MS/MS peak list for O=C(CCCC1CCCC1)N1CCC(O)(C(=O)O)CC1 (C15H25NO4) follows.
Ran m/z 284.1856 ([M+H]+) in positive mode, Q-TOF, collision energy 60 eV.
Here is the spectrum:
Product m/z	relative abundance	Annotation
77.039	100	C6H5+
79.055	70	C6H7+
80.050	27	C5H6N+
81.034	11	C5H5O+
82.066	82	C5H8N+
83.050	39	C5H7O+
91.055	40	C7H7+
93.071	68	C7H9+
95.086	46	C7H11+
99.045	39	C5H7O2+
100.076	12	C5H10NO+
110.061	78	C6H8NO+
